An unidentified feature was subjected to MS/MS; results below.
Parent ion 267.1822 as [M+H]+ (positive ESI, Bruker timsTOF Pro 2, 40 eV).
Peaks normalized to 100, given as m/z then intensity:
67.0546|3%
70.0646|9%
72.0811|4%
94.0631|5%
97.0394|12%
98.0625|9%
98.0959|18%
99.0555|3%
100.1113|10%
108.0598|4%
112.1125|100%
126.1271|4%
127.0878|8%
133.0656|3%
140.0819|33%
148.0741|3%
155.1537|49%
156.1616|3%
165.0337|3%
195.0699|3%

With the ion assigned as [M+H]+, the free molecule has mass 267.1822 - 1.0073 = 266.1749.
At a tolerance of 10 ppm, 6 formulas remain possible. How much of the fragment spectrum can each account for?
C10H23FN4O3 -1.9 ppm, 70%
C13H22N4O2 +2.4 ppm, 89%
C11H27N2O3P -3.8 ppm, 80%
C8H23ClN8 +5.6 ppm, 52%
Formula C13H22N4O2 matches the most product ion signal (+2.4 ppm, 5 rings plus double bonds).
Here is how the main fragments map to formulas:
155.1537 C9H19N2+, loss of C4H4N2O2
140.0819 C6H10N3O+, loss of C7H13NO
112.1125 C7H14N+, loss of C6H9N3O2
100.1113 C6H14N+, loss of C7H9N3O2
98.0959 C6H12N+, loss of C7H11N3O2
97.0394 C4H5N2O+, loss of C9H18N2O
70.0646 C4H8N+, loss of C9H15N3O2
Candidate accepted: N1(Cc2nnc(C)o2)CCCNC(=O)C1CC(C)C, C13H22N4O2.
